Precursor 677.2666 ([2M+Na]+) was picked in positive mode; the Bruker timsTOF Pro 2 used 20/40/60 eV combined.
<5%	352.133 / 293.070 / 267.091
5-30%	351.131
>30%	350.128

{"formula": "C18H18FN3O2", "smiles": "c1cc(C(=O)Nc2cccc(CNC(=O)NC3CC3)c2)ccc1F"}
